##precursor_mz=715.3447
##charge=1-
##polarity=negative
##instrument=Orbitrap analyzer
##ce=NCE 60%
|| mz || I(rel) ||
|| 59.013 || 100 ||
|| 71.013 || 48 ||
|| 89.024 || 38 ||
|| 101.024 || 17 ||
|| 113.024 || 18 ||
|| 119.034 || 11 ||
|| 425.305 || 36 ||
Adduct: [M+Cl]-
Formula: C36H56O12
Diagnostic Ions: 113.024 = hexuronic-acid or hexose ring fragment, 59.013 = acetate or sugar cross-ring ion
Rdbe: 9
Np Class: Terpenoids; Triterpenoids; Oleanane triterpenoids
Name: Tenuifolin
Smiles: CC1(C)CCC2(C(=O)O)CCC3(CO)C(=CCC4C5(C)CC(O)C(OC6OC(CO)C(O)C(O)C6O)C(C)(C(=O)O)C5CCC43C)C2C1
Reported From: Polygala tenuifolia, Polygala japonica, Polygala sibirica and others
